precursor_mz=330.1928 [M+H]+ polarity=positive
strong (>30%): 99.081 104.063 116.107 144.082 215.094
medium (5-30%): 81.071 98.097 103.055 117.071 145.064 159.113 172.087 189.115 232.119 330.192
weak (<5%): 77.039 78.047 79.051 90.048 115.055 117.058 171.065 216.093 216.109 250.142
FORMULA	C17H23N5O2
FRAGMENTS	215.094 C11H11N4O+; 116.107 C6H14NO+; 104.063 C8H8+
SMILES	CC(NC(=O)NCC1(C)CCCO1)c1ccc(-n2ccnn2)cc1
INSTRUMENT	Bruker timsTOF Pro 2
COLLISION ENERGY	20/40/60 eV combined
CCS	181.2
